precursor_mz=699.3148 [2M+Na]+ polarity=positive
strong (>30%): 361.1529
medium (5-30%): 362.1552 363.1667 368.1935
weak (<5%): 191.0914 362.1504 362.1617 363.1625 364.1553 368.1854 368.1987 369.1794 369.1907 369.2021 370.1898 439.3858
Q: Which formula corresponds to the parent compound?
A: C20H22N2O3
Q: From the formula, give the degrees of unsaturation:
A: 11
Q: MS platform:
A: Bruker timsTOF Pro 2
Q: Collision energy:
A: 40 eV
